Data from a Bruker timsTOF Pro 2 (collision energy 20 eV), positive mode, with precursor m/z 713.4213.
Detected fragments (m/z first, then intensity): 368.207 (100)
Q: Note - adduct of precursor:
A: [2M+Na]+
Q: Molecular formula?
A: C18H27N5O2
Q: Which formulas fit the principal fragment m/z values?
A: 368.207 C18H27N5NaO2+
